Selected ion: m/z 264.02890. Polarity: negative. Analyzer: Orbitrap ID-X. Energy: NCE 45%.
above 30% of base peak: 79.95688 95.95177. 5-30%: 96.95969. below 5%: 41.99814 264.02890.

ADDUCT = [M-H]-
NEUTRAL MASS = 265.0369
CANDIDATE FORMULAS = C6H6F3N7S (+1.6 ppm), C7H11N3O6S (-2.6 ppm), C8H12NO7P (+3.9 ppm), C13H9F2NOS (-4.2 ppm); 20 CHNOPSFCl formulas within 5 ppm
FORMULA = C7H11N3O6S
RDBE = 4
CLASS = Organic acids and derivatives > Carboxylic acids and derivatives > Amino acids, peptides, and analogues
GROUPS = amide, urea, piperidine
NAME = Avibactam
SMILES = NC(=O)C1CCC2CN1C(=O)N2OS(=O)(=O)O
